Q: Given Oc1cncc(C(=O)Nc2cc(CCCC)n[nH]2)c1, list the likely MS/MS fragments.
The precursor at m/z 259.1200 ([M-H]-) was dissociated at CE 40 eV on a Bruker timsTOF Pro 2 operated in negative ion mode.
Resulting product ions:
w, below 5%: 119.0245 [C6H3N2O-] | s, above 30% of base peak: 94.0305 [C5H4NO-],121.0286,164.0830 [C8H10N3O-]
Ion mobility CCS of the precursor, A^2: 166.7
